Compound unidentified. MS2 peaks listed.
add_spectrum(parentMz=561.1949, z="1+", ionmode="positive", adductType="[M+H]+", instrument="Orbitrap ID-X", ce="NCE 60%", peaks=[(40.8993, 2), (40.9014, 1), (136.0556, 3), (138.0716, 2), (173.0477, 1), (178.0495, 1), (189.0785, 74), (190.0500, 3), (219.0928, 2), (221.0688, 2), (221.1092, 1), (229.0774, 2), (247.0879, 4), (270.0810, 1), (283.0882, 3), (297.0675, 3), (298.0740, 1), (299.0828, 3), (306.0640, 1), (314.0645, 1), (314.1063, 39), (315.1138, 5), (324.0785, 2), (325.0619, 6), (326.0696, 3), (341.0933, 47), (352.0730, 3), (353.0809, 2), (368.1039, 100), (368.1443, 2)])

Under [M+H]+, neutral M equals 561.1949 - 1.0073 = 560.1876 Da.
5 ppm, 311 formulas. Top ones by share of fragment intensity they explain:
C31H30FN2O5P 0.0 ppm, 99%
C23H26F2N10O3S -0.3 ppm, 99%
C32H30ClFN2O4 -0.3 ppm, 99%
C29H32F3N2O2PS +0.4 ppm, 99%
C30H26F2N4O5 +0.9 ppm, 99%
Coverage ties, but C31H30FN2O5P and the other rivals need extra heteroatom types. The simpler C30H26F2N4O5 is right (+0.9 ppm; RDBE 19).
Explaining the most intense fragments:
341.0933 C18H14FN2O4+, loss of C12H13FN2O
325.0619 C17H10FN2O4+, loss of C13H17FN2O
315.1138 C17H16FN2O3+, loss of C13H11FN2O2
314.1063 C17H15FN2O3+, loss of C13H12FN2O2
247.0879 C13H12FN2O2+, loss of C17H15FN2O3
Observed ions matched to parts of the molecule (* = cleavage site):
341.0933 *C(=O)Nc1ccc(Oc2ccnc3cc(OC)c(OC)cc23)c(F)c1
315.1138 *Nc1ccc(Oc2ccnc3cc(OC)c(OC)cc23)c(F)c1
314.1063 *Nc1ccc(Oc2ccnc3cc(OC)c(OC)cc23)c(F)c1
247.0879 *C(=O)c1nn(-c2ccc(F)cc2C)cc1OCC
Which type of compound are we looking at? Anilides
Conclusion: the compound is CCOc1cn(-c2ccc(F)cc2C)nc1C(=O)Nc1ccc(Oc2ccnc3cc(OC)c(OC)cc23)c(F)c1, formula C30H26F2N4O5.
